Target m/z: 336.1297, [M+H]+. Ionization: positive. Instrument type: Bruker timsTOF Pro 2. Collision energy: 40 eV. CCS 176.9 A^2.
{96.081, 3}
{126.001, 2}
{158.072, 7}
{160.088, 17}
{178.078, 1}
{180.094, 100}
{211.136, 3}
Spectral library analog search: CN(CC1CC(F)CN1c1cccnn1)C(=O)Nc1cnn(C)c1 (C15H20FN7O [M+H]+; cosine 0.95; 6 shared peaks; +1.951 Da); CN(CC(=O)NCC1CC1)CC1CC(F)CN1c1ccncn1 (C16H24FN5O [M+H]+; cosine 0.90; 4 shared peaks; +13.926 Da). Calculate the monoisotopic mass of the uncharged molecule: 335.1216. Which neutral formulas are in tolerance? C11H21ClF3N3O3 (+0.2 ppm), C15H24ClFNO2P (+2.1 ppm), C15H18FN5OS (+2.4 ppm); 58 CHNOPSFCl formulas within 10 ppm. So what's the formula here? C15H18FN5OS. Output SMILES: CN(CC1CC(F)CN1c1cccnn1)C(=O)Nc1ccsc1.
